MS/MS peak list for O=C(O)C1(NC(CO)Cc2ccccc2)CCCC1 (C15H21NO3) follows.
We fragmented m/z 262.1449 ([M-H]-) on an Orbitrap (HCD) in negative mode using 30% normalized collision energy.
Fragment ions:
intense, above 30% of base peak: 91.0544, 108.0809, 128.0706, 262.1428
moderate, 5-30%: 113.0599, 124.0757, 152.0704
faint, below 5%: 133.0646, 244.1326
